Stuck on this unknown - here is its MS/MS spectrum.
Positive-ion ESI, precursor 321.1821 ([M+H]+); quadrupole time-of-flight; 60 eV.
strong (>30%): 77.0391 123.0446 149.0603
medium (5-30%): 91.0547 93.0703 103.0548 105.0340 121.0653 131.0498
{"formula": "C17H24N2O4", "groups": "amide, methoxy, tertiary amine, benzene ring, pyrrolidine", "smiles": "CNC(=O)C1(COC)CCCN1Cc1ccc2c(c1)OCCO2"}
